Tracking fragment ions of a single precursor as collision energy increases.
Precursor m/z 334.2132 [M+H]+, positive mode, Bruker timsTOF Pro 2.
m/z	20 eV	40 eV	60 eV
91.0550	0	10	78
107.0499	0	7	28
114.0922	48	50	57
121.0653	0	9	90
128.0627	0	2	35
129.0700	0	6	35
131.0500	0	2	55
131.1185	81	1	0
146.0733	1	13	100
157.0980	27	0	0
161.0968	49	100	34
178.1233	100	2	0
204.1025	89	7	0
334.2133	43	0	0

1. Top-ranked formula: C18H27N3O3
2. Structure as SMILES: C1CC(c2ccc(OC)cc2)N(C(=O)NCCNC(=O)C(C)C)C1
3. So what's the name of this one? N-(2-{[2-(4-methoxyphenyl)pyrrolidine-1-carbonyl]amino}ethyl)-2-methylpropanamide
